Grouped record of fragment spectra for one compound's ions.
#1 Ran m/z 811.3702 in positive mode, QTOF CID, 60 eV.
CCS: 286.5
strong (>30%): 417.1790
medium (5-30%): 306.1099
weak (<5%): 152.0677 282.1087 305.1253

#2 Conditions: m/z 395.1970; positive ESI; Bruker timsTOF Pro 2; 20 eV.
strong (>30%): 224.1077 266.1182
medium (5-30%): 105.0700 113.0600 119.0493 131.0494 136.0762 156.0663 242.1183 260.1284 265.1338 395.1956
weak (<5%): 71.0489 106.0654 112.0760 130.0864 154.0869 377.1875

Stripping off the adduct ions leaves 394.1905 from 811.3702 as [2M+Na]+; 394.1897 from 395.1970 as [M+H]+.
{"formula": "C23H26N2O4", "fragments": "from the [M+H]+ precursor, 266.1182 C17H16NO2+; 224.1077 C15H14NO+; 156.0663 C7H10NO3+; 131.0494 C9H7O+; 113.0600 C6H9O2+", "smiles": "Cc1ccc(C(=O)NC(CC(=O)NC2(CC(=O)O)CCC2)c2ccccc2)cc1"}
